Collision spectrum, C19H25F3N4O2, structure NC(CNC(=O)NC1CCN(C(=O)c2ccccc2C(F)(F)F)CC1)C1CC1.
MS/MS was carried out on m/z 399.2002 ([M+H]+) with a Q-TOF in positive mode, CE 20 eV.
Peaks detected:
67.054 ... 2% <C5H7+>
84.081 ... 46% <C5H10N+>
101.108 ... 56% <C5H13N2+>
127.087 ... 7% <C6H11N2O+>
256.095 ... 4% <C13H13F3NO+>
273.121 ... 76% <C13H16F3N2O+>
299.100 ... 11% <C14H14F3N2O2+>
382.174 ... 100% <C19H23F3N3O2+>
399.201 ... 63% <C19H26F3N4O2+>
Collision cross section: 182.8
